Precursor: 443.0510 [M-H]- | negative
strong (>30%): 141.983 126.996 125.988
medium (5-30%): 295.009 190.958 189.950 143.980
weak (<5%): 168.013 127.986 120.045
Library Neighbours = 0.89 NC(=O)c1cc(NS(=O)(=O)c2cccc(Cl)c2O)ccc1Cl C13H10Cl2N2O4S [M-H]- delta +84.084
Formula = C18H21ClN2O5S2
Rdbe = 9
Smiles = Cc1ccc(S(=O)(=O)N2CCCCC2)cc1NS(=O)(=O)c1cccc(Cl)c1O
Instrument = Bruker timsTOF Pro 2
Collision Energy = 60 eV
Ccs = 191.4
